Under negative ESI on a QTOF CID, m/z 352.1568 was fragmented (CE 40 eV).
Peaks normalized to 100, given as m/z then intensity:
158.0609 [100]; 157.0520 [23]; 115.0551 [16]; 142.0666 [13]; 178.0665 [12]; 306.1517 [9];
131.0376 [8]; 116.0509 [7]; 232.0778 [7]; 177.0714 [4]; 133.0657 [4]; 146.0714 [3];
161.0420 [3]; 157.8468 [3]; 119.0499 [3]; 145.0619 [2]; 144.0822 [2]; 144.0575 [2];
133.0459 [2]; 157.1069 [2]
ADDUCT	[M+HCOO]-
NEUTRAL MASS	307.1584
FORMULA	C17H22FNO3
SMILES	O=C(NCC(O)COCC1CC1)C1CC1c1ccccc1F
